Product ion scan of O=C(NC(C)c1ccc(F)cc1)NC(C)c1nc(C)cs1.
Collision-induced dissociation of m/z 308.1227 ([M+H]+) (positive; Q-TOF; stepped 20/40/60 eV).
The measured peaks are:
BEGIN PEAKS
  186.0705 (int. 2)
  169.0439 (int. 10)
  143.0644 (int. 20)
  126.0376 (int. 100)
  123.0611 (int. 15)
  103.0548 (int. 10)
  100.0219 (int. 3)
  77.0388 (int. 2)
  73.0110 (int. 4)
END PEAKS
